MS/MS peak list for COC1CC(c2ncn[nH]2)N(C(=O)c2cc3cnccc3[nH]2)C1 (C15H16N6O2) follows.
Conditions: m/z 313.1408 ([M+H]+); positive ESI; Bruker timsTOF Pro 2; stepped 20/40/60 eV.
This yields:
90.035:7 117.046:54[C7H5N2+] 145.041:74[C8H5N2O+] 169.109:15[C7H13N4O+] 313.143:100[C15H17N6O2+]
Collision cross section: 175.3
